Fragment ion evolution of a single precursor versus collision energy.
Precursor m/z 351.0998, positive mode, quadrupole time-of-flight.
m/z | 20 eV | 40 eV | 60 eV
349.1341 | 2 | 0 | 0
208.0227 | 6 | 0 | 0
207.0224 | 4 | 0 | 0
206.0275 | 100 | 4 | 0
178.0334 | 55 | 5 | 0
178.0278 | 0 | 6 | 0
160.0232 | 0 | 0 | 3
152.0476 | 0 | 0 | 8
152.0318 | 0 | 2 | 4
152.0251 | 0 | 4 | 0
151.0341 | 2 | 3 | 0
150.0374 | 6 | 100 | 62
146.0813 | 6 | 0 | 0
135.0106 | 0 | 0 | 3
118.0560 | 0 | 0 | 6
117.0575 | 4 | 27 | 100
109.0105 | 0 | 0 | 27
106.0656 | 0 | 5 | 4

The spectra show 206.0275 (C10H8NO2S+) as the strongest signal at low energy, with 117.0575 (C8H7N+) taking its place at high energy.
Adduct	[M+H]+
Formula	C16H18N2O5S
Smiles	O=C(O)CC1CN(C(=O)CN2C(=O)CSc3ccccc32)CCO1
